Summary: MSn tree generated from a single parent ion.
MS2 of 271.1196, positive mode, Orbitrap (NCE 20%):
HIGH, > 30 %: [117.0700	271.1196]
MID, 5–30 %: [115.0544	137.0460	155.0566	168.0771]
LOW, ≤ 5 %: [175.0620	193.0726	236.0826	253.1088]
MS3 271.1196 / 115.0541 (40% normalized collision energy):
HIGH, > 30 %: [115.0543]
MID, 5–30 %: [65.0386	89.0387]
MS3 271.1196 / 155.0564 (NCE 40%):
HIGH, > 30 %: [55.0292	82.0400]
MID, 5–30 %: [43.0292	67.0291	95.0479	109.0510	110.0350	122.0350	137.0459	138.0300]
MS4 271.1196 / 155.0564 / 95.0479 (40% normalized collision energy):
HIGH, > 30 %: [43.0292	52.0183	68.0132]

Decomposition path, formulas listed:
C14H15N4O2+, minus C5H8N4O2 gives C9H7+
C14H15N4O2+, minus C9H8 gives C5H7N4O2+, minus CH2NO2 gives C4H5N3+
adduct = [M+H]+
formula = C14H14N4O2
smiles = O=C(NO)c1cnc(NC2(c3ccccc3)CC2)nc1
